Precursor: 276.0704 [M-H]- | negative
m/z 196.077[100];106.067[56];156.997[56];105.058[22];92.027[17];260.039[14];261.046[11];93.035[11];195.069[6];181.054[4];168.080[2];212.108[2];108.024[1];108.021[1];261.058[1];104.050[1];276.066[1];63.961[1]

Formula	C14H15NO3S
Smiles	c1cc(OC)cc(S(=O)(=O)Nc2ccc(C)cc2)c1
Instrument	Bruker timsTOF Pro 2
Collision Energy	40 eV
Ccs	163.6
